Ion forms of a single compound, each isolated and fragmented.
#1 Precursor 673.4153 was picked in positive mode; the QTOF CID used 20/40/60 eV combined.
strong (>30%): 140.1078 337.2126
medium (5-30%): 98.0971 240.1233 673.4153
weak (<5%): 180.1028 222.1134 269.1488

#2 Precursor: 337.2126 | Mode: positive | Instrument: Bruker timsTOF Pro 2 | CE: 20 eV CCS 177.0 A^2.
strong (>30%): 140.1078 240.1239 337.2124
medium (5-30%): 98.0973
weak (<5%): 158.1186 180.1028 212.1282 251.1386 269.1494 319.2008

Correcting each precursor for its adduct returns 336.2040 from 673.4153 as [2M+H]+, 336.2053 from 337.2126 as [M+H]+.
{"formula": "C18H28N2O4", "fragments": "from the [2M+H]+ precursor, 337.2126 C18H29N2O4+; 240.1233 C12H18NO4+; 140.1078 C8H14NO+; 98.0971 C6H12N+", "smiles": "O=C(O)CCC1CCCCN1C(=O)C1CC(=O)N(C2CCCC2)C1", "name": "3-[1-(1-cyclopentyl-5-oxopyrrolidine-3-carbonyl)piperidin-2-yl]propanoic acid"}
